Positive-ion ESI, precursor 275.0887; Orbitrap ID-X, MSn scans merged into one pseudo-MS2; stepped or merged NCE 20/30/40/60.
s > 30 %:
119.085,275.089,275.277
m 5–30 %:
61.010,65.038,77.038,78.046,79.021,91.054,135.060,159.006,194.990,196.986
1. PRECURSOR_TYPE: [M+Na]+
2. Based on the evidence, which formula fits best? C13H16O5
3. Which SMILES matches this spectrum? COC(=O)c1cc(C)c(C)c(OC)c1C(=O)OC
